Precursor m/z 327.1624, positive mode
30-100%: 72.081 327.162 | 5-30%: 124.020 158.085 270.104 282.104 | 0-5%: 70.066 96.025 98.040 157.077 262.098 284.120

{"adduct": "[M+H]+", "neutral_mass": "326.1543", "candidate_formulas": "C18H19FN4O (+2.6 ppm), C19H28Cl2 (-5.2 ppm), C15H25F3O2S (+7.3 ppm); 40 CHNOPSFCl formulas within 10 ppm", "formula": "C18H19FN4O", "neutral_losses": "C2H7N (dimethylamine or ethylamine) to 282.104", "smiles": "CN(C)CCn1ccc2ccc(NC(=O)c3ccncc3F)cc21", "instrument": "Bruker timsTOF Pro 2", "collision_energy": "stepped 20/40/60 eV", "ccs": "174.6"}
